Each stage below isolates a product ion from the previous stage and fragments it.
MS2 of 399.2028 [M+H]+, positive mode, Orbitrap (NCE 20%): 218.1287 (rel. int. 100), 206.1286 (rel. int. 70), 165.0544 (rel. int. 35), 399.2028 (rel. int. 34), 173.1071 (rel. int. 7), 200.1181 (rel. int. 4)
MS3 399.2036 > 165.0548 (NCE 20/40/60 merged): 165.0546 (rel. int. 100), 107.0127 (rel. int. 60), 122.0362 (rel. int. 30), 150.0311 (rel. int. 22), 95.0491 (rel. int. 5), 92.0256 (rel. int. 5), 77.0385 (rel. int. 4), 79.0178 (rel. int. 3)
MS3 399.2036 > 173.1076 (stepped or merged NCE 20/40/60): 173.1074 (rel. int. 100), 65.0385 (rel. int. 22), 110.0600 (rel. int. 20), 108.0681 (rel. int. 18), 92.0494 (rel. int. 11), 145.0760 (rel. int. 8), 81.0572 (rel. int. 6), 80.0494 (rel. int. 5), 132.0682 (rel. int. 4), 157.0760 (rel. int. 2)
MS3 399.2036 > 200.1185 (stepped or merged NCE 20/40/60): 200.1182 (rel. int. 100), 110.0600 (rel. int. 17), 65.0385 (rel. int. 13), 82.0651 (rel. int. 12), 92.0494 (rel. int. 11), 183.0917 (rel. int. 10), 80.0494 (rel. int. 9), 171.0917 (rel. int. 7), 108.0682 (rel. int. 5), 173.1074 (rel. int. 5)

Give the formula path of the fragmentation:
C21H27N4O4+ -(C12H18N4O)-> C9H9O3+
C21H27N4O4+ -(C10H14N2O4)-> C11H13N2+
C21H27N4O4+ -(C9H13NO4)-> C12H14N3+
{"formula": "C21H26N4O4", "smiles": "COc1cccc(OC)c1C(=O)NCc1cccnc1N1CCC(C(N)=O)CC1"}
